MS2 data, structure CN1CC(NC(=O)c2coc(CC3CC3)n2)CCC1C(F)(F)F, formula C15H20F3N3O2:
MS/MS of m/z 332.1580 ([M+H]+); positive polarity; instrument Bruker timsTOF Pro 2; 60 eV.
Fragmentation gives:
strong (>30%): 138.053 [C5H7F3N+] 166.085 [C7H11F3N+]
medium (5-30%): 82.065 [C5H8N+] 96.081 [C6H10N+] 97.089 [C6H11N+] 112.037 [C3H5F3N+]
weak (<5%): 68.050 [C4H6N+] 110.022 [C3H3F3N+] 116.087 [C6H11FN+] 151.060 [C6H8F3N+] 164.069 [C7H9F3N+]
CCS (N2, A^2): 175.7
